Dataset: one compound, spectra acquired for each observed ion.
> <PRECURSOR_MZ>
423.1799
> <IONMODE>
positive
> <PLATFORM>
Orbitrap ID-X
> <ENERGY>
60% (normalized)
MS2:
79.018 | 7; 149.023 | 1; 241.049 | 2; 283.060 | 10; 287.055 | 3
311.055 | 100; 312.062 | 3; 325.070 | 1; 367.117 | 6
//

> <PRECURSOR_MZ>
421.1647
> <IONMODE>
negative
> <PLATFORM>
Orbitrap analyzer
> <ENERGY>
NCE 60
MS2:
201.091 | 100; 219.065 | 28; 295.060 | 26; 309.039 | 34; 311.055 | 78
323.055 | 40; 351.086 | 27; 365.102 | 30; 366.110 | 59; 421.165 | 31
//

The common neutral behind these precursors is 422.1726 from 423.1799 as [M+H]+; 422.1720 from 421.1647 as [M-H]-.
1. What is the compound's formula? C25H26O6
2. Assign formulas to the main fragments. from the [M-H]- precursor, 366.110 C21H18O6-, 365.102 C21H17O6-, 311.055 C17H11O6-, 309.039 C17H9O6-, 201.091 C13H13O2-
3. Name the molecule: Epimedokoreanin B
4. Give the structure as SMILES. C(Cc1cc(-c2cc(=O)c3c(O)cc(O)c(CC=C(C)C)c3o2)cc(O)c1O)=C(C)C
